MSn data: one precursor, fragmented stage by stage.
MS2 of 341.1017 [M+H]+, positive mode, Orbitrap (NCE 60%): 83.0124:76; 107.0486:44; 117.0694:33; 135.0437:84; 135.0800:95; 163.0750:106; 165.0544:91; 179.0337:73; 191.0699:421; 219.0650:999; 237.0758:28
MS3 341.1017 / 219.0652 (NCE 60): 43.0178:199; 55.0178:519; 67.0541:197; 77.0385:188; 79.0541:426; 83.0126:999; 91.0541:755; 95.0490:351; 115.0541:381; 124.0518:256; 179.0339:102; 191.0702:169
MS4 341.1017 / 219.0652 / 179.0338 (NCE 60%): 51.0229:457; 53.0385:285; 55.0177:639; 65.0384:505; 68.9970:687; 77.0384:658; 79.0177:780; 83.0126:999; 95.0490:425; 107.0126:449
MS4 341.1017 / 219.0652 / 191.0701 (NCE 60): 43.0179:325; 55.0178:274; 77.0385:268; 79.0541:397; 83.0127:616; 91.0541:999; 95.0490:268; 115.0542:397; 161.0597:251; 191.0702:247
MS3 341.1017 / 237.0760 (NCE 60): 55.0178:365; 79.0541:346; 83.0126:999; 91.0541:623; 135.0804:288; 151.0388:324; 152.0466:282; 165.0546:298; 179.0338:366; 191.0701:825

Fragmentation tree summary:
C19H17O6+, minus C7H6O2 gives C12H11O4+, minus C3H4 gives C9H7O4+
C19H17O6+, minus C7H6O2 gives C12H11O4+, minus CO gives C11H11O3+
- Molecular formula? C19H16O6
- Likely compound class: Homoisoflavonoids
- Biosynthetic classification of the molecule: Polyketides; Chromanes
- Predicted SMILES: Cc1c(O)c(C)c2occ(Cc3ccc4c(c3)OCO4)c(=O)c2c1O
- Record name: Methylophiopogonone A
